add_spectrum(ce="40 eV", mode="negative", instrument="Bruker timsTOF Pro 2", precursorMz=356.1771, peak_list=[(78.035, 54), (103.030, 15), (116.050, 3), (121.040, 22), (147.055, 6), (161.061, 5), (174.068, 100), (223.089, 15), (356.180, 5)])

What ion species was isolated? [M-H]-. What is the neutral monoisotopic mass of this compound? 357.1841. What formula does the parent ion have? C23H22N3O-. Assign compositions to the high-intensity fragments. 174.068 C9H8N3O-; 121.040 C6H5N2O-; 78.035 C5H4N-. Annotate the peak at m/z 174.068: C9H8N3O-. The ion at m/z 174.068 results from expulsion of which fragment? C14H14. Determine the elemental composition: C23H23N3O. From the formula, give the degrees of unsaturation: 14. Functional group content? amide; tertiary amine; benzene ring; pyridine; pyrrolidine. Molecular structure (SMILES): O=C(NC1CN(Cc2ccccc2)CC1c1ccccc1)c1cccnc1.
